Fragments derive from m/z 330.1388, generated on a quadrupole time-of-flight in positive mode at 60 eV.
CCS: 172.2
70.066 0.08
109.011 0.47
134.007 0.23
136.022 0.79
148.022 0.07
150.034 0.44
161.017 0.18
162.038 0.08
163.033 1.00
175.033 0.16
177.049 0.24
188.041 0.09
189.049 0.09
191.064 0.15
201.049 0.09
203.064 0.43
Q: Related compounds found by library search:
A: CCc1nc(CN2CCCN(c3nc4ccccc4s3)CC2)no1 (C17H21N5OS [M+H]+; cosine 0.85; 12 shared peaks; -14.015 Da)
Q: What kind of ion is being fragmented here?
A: [M+H]+
Q: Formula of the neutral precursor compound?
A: C16H19N5OS
Q: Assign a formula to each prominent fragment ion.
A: 203.064 C11H11N2S+, 177.049 C9H9N2S+, 163.033 C8H7N2S+, 136.022 C7H6NS+, 134.007 C7H4NS+
Q: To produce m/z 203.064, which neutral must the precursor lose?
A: C5H9N3O
Q: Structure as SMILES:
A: Cc1nc(CN2CCCN(c3nc4ccccc4s3)CC2)no1
